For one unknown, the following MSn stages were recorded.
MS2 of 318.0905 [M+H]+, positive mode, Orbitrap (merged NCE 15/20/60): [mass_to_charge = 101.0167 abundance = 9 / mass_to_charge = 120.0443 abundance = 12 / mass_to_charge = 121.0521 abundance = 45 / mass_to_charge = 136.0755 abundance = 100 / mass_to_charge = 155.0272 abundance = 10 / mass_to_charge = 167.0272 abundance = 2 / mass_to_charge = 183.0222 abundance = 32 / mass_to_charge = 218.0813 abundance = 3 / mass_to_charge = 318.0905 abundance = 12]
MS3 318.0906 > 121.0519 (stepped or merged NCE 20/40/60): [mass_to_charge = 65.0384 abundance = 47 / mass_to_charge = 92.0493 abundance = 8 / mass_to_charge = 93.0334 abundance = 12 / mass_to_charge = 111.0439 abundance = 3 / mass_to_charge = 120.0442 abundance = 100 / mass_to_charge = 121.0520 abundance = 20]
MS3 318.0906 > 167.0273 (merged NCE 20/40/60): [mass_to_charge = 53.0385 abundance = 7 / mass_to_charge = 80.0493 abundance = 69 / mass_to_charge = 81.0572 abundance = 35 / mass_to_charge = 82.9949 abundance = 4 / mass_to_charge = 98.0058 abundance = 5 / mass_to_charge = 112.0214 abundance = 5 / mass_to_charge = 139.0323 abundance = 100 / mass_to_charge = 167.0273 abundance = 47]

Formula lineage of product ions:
C15H16N3O3S+ -(C8H9N2O2S)-> C7H7NO+
C15H16N3O3S+ -(C8H9NO2)-> C7H7N2OS+
1. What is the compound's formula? C15H15N3O3S
2. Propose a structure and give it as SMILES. COc1ccccc1N1CC(C(=O)Nc2nccs2)CC1=O
